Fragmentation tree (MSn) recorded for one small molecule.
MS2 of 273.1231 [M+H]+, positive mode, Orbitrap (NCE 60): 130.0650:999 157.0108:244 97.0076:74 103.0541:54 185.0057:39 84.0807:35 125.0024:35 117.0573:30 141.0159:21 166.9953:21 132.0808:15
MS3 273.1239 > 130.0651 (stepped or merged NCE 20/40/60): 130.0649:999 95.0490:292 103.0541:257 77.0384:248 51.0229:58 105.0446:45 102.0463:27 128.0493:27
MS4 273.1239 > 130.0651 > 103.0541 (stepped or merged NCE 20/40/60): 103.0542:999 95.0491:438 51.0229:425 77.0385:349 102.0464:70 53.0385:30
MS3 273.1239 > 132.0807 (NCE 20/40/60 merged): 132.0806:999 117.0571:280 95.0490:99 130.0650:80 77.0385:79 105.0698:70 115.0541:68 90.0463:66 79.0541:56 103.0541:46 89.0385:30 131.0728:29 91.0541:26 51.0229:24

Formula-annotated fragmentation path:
C15H17N2O3+ -(C6H9NO3)-> C9H8N+ -(CHN)-> C8H7+
C15H17N2O3+ -(C6H7NO3)-> C9H10N+
What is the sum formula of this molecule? C15H16N2O3
Give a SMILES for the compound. O=C(O)c1cn(CC(=O)N2CCCC2)c2ccccc12
